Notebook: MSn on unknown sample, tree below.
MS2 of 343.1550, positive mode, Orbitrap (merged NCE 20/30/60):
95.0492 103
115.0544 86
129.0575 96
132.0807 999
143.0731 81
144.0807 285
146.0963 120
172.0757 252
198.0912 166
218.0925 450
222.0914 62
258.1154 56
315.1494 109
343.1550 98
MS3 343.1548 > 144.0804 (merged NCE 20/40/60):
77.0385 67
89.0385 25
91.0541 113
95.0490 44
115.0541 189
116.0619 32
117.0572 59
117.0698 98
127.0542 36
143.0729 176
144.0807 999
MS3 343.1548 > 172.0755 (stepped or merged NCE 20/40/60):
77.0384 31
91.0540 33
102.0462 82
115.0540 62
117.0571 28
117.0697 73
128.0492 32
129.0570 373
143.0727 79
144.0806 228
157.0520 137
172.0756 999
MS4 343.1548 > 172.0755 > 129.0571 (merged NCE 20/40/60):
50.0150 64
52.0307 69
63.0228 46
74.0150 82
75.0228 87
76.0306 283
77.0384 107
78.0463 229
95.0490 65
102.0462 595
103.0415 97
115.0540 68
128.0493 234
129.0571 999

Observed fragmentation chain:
C21H19N4O+ -(C11H9N3O)-> C10H10N+
C21H19N4O+ -(C10H9N3)-> C11H10NO+ -(C2H3O)-> C9H7N+
Precursor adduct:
[M+H]+
Give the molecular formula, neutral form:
C21H18N4O
Give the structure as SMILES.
CCc1c(C(=O)Nc2ccc3ccccc3c2)nnn1-c1ccccc1
Proper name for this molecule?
5-ethyl-N-(2-naphthyl)-1-phenyl-1H-1,2,3-triazole-4-carboxamide
